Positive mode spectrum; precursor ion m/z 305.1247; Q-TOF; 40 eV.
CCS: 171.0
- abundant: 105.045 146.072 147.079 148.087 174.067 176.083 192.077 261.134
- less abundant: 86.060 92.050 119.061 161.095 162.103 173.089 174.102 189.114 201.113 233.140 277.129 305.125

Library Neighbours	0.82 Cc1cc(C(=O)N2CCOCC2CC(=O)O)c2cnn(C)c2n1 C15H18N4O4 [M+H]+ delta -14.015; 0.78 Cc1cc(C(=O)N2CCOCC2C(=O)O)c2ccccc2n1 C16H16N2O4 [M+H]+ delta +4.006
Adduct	[M+H]+
Neutral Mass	304.1172
Candidate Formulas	C14H16N4O4 (+0.9 ppm), C14H24O3S2 (+2.4 ppm), C12H21N2O5P (-4.6 ppm), C14H16F4N2O (-8.1 ppm), C12H15F3N4O2 (+8.9 ppm); 41 CHNOPSFCl formulas within 10 ppm
Formula	C14H16N4O4
Groups	carboxylic acid; amide; pyridine; morpholine; pyrazole
Smiles	c1(C(=O)N2CCOCC2C(=O)O)cc(C)nc2c1cnn2C
